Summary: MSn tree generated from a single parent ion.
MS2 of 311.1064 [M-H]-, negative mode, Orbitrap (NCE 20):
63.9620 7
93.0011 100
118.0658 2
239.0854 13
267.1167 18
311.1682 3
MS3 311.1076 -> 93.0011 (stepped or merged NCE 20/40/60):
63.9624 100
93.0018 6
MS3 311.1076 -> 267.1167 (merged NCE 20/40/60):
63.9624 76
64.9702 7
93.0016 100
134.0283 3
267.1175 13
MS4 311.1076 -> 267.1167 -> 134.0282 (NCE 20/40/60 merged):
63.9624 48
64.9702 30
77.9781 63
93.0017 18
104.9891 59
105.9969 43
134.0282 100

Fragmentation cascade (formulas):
C14H19N2O4S- -(C12H14N2O2)-> C2H5O2S-
C14H19N2O4S- -(CO2)-> C13H19N2O2S- -(C9H11N)-> C4H8NO2S-
Deduce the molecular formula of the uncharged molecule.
C14H20N2O4S
Structure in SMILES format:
CCS(=O)(=O)N1CCN(C(C(=O)O)c2ccccc2)CC1
